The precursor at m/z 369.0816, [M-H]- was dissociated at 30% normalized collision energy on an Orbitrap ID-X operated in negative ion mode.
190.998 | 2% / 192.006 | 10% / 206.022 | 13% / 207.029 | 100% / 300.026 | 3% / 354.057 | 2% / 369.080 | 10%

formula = C16H18O10
neutral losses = C6H10O5 (an anhydrohexose) to 207.029
np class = Shikimates and Phenylpropanoids > Coumarins > Simple coumarins
smiles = COc1cc2ccc(=O)oc2c(OC2OC(CO)C(O)C(O)C2O)c1O
name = Fraxin
reported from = Fraxinus ornus, Fraxinus longicuspis, Fraxinus excelsior and others
